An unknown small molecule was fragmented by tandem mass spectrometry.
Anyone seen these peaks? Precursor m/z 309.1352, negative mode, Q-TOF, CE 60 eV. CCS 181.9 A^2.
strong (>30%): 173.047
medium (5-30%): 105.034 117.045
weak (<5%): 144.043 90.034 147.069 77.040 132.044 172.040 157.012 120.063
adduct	[M-H]-
neutral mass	310.1430
precursor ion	C17H17N4O2-
fragments	173.047 C8H5N4O-; 147.069 C7H7N4-; 117.045 C7H5N2-; 105.034 C7H5O-
formula	C17H18N4O2
rdbe	11
groups	amide; benzene ring; pyridine; pyrazole
smiles	CCOC(C(=O)Nc1cnc2n[nH]c(C)c2c1)c1ccccc1
name	2-ethoxy-N-{3-methyl-1H-pyrazolo[3,4-b]pyridin-5-yl}-2-phenylacetamide
